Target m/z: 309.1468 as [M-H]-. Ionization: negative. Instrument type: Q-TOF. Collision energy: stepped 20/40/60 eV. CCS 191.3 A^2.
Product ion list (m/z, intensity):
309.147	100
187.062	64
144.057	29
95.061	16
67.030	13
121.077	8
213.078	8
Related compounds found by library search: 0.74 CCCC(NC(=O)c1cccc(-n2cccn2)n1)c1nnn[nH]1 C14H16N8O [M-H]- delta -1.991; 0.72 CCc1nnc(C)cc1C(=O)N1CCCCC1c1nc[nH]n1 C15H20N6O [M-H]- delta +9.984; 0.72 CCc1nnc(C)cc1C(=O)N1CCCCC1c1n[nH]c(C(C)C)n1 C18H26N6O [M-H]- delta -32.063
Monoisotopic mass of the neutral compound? 310.1542
Candidate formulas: C16H18N6O (-0.4 ppm), C10H20F2N6O3 (-7.8 ppm), C20H22O3 (-9.1 ppm); 30 CHNOPSFCl formulas within 10 ppm
Which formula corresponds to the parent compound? C16H18N6O
What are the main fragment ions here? 187.062 C9H7N4O-; 144.057 C8H6N3-; 95.061 C5H7N2-
Structure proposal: Cc1n[nH]c(C)c1C(C)NC(=O)c1ccc(-n2cccn2)nc1
